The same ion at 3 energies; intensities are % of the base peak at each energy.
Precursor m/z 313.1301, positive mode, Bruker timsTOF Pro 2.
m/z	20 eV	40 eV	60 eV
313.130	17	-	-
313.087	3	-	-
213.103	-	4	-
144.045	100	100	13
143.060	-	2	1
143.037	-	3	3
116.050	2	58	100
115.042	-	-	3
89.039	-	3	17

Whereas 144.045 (C9H6NO+) is the most intense fragment under gentle conditions, 116.050 (C8H6N+) prevails under harsh ones.
{"adduct": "[M+H]+", "fragments": "144.045 C9H6NO+; 116.050 C8H6N+", "formula": "C16H16N4O3", "smiles": "O=C(NC1COCC1Oc1cn[nH]c1)c1cccc2cc[nH]c12", "name": "N-[(3S,4S)-4-(1H-pyrazol-4-yloxy)oxolan-3-yl]-1H-indole-7-carboxamide"}
